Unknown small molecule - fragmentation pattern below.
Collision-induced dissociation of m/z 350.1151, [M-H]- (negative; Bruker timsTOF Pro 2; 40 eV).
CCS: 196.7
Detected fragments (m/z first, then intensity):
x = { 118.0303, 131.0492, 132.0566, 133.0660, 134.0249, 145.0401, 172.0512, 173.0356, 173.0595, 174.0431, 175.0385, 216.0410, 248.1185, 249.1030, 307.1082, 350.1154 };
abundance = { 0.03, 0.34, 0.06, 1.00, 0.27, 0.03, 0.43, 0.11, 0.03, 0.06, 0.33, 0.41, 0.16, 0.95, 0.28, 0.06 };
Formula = C19H17N3O4
Smiles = O=C(COc1ccc2c(c1)CCC2)Nc1cccc(-c2noc(=O)[nH]2)c1
